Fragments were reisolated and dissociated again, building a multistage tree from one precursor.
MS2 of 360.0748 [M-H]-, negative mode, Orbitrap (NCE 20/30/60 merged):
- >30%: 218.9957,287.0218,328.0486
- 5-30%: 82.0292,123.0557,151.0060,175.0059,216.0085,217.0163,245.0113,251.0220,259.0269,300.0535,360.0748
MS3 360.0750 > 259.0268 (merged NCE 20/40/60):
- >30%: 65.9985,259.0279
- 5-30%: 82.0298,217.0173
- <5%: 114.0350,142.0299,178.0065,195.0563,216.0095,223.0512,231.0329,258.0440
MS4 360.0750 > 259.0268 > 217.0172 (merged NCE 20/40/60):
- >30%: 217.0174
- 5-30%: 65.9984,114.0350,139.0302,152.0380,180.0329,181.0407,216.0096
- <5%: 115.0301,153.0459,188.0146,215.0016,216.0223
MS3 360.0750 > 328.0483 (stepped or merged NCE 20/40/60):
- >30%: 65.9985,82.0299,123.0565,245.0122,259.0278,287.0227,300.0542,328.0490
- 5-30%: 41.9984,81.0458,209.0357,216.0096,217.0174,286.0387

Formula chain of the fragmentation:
C17H15ClN3O4- -(CH4O)-> C16H11ClN3O3-
formula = C17H16ClN3O4
smiles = COC(=O)c1c(NCc2c(C)noc2C)c2cccc(Cl)c2[nH]c1=O
